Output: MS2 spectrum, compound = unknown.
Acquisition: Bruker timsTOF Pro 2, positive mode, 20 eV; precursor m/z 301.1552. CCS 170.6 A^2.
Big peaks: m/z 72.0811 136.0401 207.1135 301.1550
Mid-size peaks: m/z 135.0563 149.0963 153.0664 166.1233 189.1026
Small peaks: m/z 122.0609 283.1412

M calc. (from [M+H]+): 301.1552 - 1.0073 = 300.1479 Da
Filtering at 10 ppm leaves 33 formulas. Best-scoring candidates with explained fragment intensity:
C10H20N8OS -0.5 ppm, 100%
C17H20N2O3 +1.8 ppm, 100%
C14H21FN2O4 -2.0 ppm, 95%
C11H21N6O2P +5.2 ppm, 100%
C10H17FN8O2 +6.9 ppm, 100%
Parsimony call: C17H20N2O3 (+1.8 ppm, RDBE 9) beats C10H20N8OS, which covers the fragments equally but needs more heteroatom kinds.
Explaining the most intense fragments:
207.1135 C11H15N2O2+, loss of C6H6O
153.0664 C7H9N2O2+, loss of C10H12O
136.0401 C7H6NO2+, loss of C10H15NO
135.0563 C7H7N2O+, loss of C10H14O2
72.0811 C4H10N+, loss of C13H11NO3
Fragments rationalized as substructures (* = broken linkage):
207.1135 *C(C)C(C)NC(=O)c1c[nH]c(C)cc1=O
153.0664 *NC(=O)c1c[nH]c(C)cc1=O
136.0401 *C(=O)c1c[nH]c(C)cc1=O
72.0811 *NC(C)C(*)C
Note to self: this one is Cc1cc(=O)c(C(=O)NC(C)C(C)Oc2ccccc2)c[nH]1, C17H20N2O3.
